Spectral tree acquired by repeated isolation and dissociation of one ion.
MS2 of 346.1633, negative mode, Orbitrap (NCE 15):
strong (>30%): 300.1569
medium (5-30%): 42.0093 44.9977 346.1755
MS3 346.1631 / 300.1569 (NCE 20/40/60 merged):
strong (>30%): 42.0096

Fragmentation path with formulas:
C15H20N7O3-, minus CH2O2 gives C14H18N7O-
Adduct	[M+HCOO]-
Formula	C14H19N7O
Smiles	CCCn1nnnc1NCc1ccc2c(c1)n(C)c(=O)n2C
